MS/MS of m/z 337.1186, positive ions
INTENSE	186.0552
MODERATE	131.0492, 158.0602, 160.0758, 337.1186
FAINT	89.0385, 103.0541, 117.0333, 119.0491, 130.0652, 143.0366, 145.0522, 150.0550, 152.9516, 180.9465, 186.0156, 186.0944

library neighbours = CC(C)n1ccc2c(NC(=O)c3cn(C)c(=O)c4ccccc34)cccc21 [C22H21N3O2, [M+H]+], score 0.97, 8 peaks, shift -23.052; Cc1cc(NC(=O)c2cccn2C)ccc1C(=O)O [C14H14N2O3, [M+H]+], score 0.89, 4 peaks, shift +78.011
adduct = [M+H]+
neutral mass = 336.1110
candidate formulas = C19H16N2O4 (+0.9 ppm), C13H22Cl2N4O2 (-2.0 ppm), C22H15F3 (-3.8 ppm); 38 CHNOPSFCl formulas within 5 ppm
formula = C19H16N2O4
rdbe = 13
smiles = Cn1cc(C(=O)Nc2ccc3c(c2)OCCO3)c2ccccc2c1=O
name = CeMMEC1
instrument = Orbitrap ID-X
collision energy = NCE 20/45/60 merged
